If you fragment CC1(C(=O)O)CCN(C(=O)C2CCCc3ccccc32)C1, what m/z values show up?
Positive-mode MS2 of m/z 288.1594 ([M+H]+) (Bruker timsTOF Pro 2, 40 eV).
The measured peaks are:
over 30%	131.086 [C10H11+]
5 to 30%	84.082 [C5H10N+],91.055 [C7H7+],112.076 [C6H10NO+]
up to 5%	116.062 [C9H8+],129.071 [C10H9+],130.087 [C6H12NO2+]
CCS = 164.4
